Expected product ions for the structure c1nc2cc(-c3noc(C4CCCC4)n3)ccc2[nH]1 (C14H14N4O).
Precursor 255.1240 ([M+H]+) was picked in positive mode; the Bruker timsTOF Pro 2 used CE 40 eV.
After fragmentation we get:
<peaks>
{105.045, 7%} "C6H5N2+"
{117.046, 5%} "C7H5N2+"
{118.053, 8%} "C7H6N2+"
{132.056, 5%}
{144.056, 48%}
{159.067, 40%} "C8H7N4+"
{160.051, 100%}
{255.125, 22%} "C14H15N4O+"
</peaks>
